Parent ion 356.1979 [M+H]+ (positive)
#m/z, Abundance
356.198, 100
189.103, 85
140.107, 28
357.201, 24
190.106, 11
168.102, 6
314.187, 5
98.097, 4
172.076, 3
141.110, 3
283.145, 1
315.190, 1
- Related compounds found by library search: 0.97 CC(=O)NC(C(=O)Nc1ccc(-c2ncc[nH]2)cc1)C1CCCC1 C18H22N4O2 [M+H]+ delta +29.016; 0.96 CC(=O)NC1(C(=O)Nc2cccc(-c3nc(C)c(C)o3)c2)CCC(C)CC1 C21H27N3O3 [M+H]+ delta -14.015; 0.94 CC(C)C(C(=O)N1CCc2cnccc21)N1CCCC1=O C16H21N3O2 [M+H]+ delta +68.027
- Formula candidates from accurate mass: C17H32ClF2NS (-1.6 ppm), C20H25N3O3 (+2.9 ppm), C14H30ClN3O5 (+9.1 ppm); 43 CHNOPSFCl formulas within 10 ppm
- Proposed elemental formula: C20H25N3O3
- Assigned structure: COc1cc(CNC(=O)C(NC(C)=O)C2CCCC2)c2ccccc2n1
- Which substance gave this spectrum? 2-cyclopentyl-2-acetamido-N-[(2-methoxyquinolin-4-yl)methyl]acetamide
- Instrument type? Bruker timsTOF Pro 2
- Energy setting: 20 eV
- CCS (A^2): 187.3
